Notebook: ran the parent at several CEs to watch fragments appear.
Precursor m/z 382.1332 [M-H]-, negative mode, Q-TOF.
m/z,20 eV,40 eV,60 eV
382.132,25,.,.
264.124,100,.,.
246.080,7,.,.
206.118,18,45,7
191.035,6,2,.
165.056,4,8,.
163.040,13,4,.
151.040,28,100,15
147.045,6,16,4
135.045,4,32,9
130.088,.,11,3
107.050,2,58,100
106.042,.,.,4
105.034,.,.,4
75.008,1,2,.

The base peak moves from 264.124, C14H18NO4-, at the lowest energy to 107.050, C7H7O-, at the highest.
1. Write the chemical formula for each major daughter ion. 264.124 C14H18NO4-; 206.118 C12H16NO2-; 163.040 C9H7O3-; 151.040 C8H7O3-; 147.045 C9H7O2-; 135.045 C8H7O2-; 130.088 C6H12NO2-; 107.050 C7H7O-
2. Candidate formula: C18H25NO6S
3. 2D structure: c1(O)ccc(C)cc1C(=O)OCC(=O)N(CC(C)C)C1CCS(=O)(=O)C1
